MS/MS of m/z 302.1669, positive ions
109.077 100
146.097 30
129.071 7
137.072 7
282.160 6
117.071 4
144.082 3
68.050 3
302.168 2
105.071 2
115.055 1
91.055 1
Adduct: [M+H]+
Candidate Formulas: C17H20FN3O (+1.9 ppm), C7H18F3N9O (+3.3 ppm), C12H26F2NO3P (-7.3 ppm); 21 CHNOPSFCl formulas within 10 ppm
Formula: C17H20FN3O
Fragments: 282.160 C17H20N3O+, 137.072 C7H9N2O+
Smiles: Cc1n[nH]c(C)c1CC(=O)N1CCC(F)(c2ccccc2)C1
Instrument: Bruker timsTOF Pro 2
Collision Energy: 40 eV
Ccs: 181.6
